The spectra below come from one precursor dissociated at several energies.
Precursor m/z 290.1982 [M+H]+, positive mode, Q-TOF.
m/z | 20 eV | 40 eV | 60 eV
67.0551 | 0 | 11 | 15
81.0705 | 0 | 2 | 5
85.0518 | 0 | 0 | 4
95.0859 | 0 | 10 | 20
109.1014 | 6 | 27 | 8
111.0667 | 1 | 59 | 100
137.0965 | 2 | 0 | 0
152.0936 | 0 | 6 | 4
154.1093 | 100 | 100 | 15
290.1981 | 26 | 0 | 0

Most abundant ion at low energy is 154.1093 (C6H12N5+); at high energy it is 111.0667 (C4H7N4+).
Question: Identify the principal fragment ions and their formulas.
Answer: 154.1093 C6H12N5+; 111.0667 C4H7N4+; 109.1014 C8H13+; 95.0859 C7H11+; 67.0551 C5H7+
Question: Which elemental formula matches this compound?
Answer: C15H23N5O
Question: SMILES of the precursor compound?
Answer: O=C(CC1CC2CCC1C2)N1CCN(c2nc[nH]n2)CC1
Question: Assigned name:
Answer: 2-{bicyclo[2.2.1]heptan-2-yl}-1-[4-(1H-1,2,4-triazol-3-yl)piperazin-1-yl]ethan-1-one
